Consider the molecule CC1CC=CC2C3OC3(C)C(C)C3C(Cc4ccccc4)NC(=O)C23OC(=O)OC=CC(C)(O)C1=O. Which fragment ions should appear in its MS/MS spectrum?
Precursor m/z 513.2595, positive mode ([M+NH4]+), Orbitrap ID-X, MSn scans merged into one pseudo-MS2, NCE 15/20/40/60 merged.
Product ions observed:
strong (>30%): 434.233 [C27H32NO4+] 416.223 [C27H30NO3+] 398.212 240.139 91.054 [C7H7+]
medium (5-30%): 478.223 [C28H32NO6+] 336.196 290.155 258.149 212.144 195.117 159.081 149.084 [C9H11NO+] 131.086 120.081 [C8H10N+] 105.070 [C8H9+]
